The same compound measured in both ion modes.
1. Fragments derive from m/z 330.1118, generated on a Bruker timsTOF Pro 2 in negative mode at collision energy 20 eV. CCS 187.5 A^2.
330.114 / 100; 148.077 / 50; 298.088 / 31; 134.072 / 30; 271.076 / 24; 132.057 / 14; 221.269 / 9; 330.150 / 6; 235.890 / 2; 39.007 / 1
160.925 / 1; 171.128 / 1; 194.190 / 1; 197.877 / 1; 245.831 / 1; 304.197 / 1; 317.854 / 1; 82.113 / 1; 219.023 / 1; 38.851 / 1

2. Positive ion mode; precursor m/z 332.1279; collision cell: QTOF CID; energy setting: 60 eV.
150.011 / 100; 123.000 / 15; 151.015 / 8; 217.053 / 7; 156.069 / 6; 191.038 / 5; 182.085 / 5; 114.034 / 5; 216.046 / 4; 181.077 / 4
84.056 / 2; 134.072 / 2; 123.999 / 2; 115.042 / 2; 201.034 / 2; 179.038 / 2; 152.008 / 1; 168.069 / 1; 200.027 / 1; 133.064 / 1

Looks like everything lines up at 331.1191 from 330.1118 as [M-H]-; 331.1206 from 332.1279 as [M+H]+ neutral.
formula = C16H18ClN5O
fragments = from the [M+H]+ precursor, 217.053 C12H10ClN2+, 191.038 C10H8ClN2+, 156.069 C10H8N2+, 150.011 C8H5ClN+, 123.000 C7H4Cl+
smiles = COC1CC(c2nc(C)n[nH]2)N(Cc2ccc(Cl)cc2C#N)C1
name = 5-chloro-2-{[(2S,4R)-4-methoxy-2-(3-methyl-1H-1,2,4-triazol-5-yl)pyrrolidin-1-yl]methyl}benzonitrile
